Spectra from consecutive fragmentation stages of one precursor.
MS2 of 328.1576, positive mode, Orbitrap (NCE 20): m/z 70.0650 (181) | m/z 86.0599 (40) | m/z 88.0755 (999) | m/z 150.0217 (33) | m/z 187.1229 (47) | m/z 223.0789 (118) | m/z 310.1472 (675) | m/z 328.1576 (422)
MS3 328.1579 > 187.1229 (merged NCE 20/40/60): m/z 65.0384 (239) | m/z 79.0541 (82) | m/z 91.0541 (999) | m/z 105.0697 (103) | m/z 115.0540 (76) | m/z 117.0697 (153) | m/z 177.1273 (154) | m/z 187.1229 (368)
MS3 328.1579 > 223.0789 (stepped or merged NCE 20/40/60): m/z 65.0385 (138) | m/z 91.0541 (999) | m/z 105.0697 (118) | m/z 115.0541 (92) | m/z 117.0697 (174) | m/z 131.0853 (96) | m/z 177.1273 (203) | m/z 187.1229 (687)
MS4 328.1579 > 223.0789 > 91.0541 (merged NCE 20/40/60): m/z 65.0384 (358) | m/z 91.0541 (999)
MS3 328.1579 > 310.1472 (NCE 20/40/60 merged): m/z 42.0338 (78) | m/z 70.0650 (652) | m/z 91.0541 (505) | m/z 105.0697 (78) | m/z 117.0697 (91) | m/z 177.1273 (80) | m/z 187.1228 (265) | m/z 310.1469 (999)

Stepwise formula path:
C16H26NO4S+ -(C4H11NO2)-> C12H15O2S+ -(C5H8O2S)-> C7H7+
C16H26NO4S+ -(H2O)-> C16H24NO3S+
Q: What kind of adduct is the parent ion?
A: [M+H]+
Q: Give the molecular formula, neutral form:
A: C16H25NO4S
Q: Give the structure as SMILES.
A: O=S(=O)(c1ccc(C2CCCCC2)cc1)N(CCO)CCO
Q: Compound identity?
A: bis(2-hydroxyethyl)[(4-cyclohexylphenyl)sulfonyl]amine
